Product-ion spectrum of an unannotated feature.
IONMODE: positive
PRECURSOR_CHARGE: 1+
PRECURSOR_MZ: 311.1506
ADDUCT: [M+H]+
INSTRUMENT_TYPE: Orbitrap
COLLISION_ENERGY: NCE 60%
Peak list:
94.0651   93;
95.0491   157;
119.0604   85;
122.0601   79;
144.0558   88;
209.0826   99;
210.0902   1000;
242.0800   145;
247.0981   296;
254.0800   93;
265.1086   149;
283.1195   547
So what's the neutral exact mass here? 310.1430
Which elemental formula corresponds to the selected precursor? C17H19N4O2+
What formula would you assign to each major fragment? 283.1195 C15H15N4O2+, 265.1086 C15H13N4O+, 247.0981 C15H11N4+
Formula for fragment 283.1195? C15H15N4O2+
Characteristic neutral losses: C2H4 (ethylene) to 283.1195; C2H6O (ethanol) to 265.1086
Elemental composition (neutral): C17H18N4O2
Rings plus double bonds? 11
Q: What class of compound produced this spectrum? Organoheterocyclic compounds > Azoles > Triazoles
Functional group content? ester; benzene ring; pyrimidine
Assigned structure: c1(-c2nc3ncc(C(=O)OCC)c(CCC)n3n2)ccccc1
Can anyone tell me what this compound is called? ethyl 2-phenyl-7-propyl[1,2,4]triazolo[1,5-a]pyrimidine-6-carboxylate
